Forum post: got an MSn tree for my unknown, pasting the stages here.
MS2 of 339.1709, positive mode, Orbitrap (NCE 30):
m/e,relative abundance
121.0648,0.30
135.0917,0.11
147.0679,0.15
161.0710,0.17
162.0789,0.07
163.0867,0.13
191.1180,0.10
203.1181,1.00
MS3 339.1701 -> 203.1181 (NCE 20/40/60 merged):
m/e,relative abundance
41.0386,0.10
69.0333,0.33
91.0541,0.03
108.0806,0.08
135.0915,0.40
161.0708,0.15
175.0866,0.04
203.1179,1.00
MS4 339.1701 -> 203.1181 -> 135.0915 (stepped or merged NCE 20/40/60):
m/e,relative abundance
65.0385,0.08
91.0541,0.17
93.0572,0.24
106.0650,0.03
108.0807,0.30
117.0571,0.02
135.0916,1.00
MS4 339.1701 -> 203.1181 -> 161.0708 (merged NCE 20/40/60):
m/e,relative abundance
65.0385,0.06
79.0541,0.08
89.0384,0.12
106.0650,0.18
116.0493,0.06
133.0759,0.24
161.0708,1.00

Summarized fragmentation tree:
C20H23N2O3+ -(C8H8O2)-> C12H15N2O+ -(C4H4O)-> C8H11N2+
C20H23N2O3+ -(C8H8O2)-> C12H15N2O+ -(C3H6)-> C9H9N2O+
Question: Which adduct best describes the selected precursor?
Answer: [M+H]+
Question: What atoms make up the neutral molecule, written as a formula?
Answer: C20H22N2O3
Question: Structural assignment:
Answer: Cc1ccc(NC(=O)COc2ccccc2C)cc1NC(=O)C1CC1
